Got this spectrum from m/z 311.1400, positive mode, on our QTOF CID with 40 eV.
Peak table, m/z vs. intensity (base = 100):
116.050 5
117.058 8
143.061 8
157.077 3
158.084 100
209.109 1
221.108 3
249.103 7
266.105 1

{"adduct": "[M+H]+", "precursor_ion": "C18H19N2O3+", "fragments": "249.103 C16H13N2O+, 158.084 C10H10N2+, 143.061 C9H7N2+", "formula": "C18H18N2O3", "rdbe": "11", "groups": "alcohol, benzene ring, pyrimidine", "smiles": "Cc1nc(COc2ccc(OCCO)cc2)nc2ccccc12", "name": "2-{4-[(4-methylquinazolin-2-yl)methoxy]phenoxy}ethan-1-ol"}
